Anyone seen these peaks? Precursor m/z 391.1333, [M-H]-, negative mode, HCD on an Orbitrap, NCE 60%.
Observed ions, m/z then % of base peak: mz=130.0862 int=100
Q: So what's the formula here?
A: C19H24N2O5S
Q: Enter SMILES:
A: C(C)(C)CC(NC(=O)Cc1csc(-c2cccc(OC)c2OC)n1)C(=O)O
